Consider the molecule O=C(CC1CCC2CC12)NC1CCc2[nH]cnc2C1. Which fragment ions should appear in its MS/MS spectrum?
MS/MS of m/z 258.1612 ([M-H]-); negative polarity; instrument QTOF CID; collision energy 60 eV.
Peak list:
mz:66.036 ab:2.4 = C4H4N-
mz:80.028 ab:2.5
mz:81.046 ab:100.0 = C4H5N2-
mz:93.045 ab:25.3 = C5H5N2-
mz:96.056 ab:2.0
mz:104.038 ab:4.4 = C6H4N2-
mz:117.046 ab:27.4 = C7H5N2-
mz:119.061 ab:6.2 = C7H7N2-
mz:121.066 ab:4.6 = C8H9O-
mz:136.088 ab:5.4 = C7H10N3-
mz:138.092 ab:30.9 = C8H12NO-
mz:164.106 ab:8.9 = C10H14NO-
CCS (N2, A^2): 166.2
